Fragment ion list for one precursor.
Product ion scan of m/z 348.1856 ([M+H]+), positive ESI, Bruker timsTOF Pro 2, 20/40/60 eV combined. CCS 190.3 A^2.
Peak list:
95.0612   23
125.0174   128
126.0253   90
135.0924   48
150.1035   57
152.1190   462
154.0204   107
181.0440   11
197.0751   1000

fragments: 197.0751 C9H13N2OS+; 152.1190 C8H14N3+; 150.1035 C8H12N3+; 126.0253 C5H6N2S+; 125.0174 C5H5N2S+
formula: C17H25N5OS
rdbe: 8
smiles: Cc1nc(CC(C)C)c(NC(=O)N2CCC(c3c[nH]cn3)CC2)s1
